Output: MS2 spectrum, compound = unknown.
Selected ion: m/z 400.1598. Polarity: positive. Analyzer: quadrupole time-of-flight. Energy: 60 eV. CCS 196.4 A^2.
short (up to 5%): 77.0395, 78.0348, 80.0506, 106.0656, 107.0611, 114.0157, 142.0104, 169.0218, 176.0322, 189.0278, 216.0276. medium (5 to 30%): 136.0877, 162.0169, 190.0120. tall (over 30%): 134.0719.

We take [M+H]+, so the intact neutral weighs 400.1598 - 1.0073 = 399.1525 Da.
110 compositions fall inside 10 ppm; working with C17H20F3N5O3 (+1.8 ppm; RDBE 9).
Fragment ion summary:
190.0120 C7H3F3NO2+, loss of C10H18N4O
176.0322 C7H5F3NO+, loss of C10H16N4O2
162.0169 C6H3F3NO+, loss of C11H18N4O2
142.0104 C6H2F2NO+, loss of C11H19FN4O2
106.0656 C7H8N+, loss of C10H13F3N4O3
Fragmentation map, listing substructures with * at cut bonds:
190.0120 *Oc1nc(C(F)(F)F)ccc1C(*)=O
176.0322 *COc1nc(C(F)(F)F)ccc1*
162.0169 *Oc1nc(C(F)(F)F)ccc1*
Identified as CCOc1nc(C(F)(F)F)ccc1C(=O)NC1CCc2nc(COC)nn2C1 (molecular formula C17H20F3N5O3).
WARNING: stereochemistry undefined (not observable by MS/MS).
